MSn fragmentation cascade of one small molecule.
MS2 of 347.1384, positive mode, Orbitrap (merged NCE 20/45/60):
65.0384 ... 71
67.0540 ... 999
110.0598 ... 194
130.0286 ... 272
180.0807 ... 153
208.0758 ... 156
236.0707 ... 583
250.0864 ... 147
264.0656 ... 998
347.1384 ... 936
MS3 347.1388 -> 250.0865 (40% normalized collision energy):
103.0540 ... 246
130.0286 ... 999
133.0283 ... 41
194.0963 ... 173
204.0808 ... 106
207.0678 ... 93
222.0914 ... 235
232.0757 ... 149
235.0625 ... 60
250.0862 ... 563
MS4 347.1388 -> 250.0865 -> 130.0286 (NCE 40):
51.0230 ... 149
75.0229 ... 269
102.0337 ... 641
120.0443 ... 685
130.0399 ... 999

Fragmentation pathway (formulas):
C21H19N2O3+ -(C5H7NO)-> C16H12NO2+ -(C8H8O)-> C8H4NO+
Determine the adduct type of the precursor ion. [M+H]+. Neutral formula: C21H18N2O3. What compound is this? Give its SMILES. Cc1cc(N2C(=O)c3ccccc3C2=O)ccc1C(=O)N1CC=CCC1.
